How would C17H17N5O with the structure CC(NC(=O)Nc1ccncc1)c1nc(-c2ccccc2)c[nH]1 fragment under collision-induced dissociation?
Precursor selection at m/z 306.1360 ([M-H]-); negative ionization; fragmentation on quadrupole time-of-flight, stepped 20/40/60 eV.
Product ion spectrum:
186.1037 [100.0%] 169.0790 [36.7%] 93.0435 [10.2%]
Collision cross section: 187.7
